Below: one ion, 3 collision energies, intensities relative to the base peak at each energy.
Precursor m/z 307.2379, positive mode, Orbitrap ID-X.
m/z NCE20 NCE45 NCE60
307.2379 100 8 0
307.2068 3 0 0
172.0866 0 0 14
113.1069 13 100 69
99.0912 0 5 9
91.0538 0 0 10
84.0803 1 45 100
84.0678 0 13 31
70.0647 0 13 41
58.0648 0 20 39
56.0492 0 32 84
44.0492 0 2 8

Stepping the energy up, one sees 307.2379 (C18H31N2O2+) lose its lead to 84.0803 (C5H10N+).
Q: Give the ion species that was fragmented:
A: [M+H]+
Q: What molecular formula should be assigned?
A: C18H30N2O2
Q: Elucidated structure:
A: Cc1ccc(C(C)C)c(OCCOCCN2CCNCC2)c1
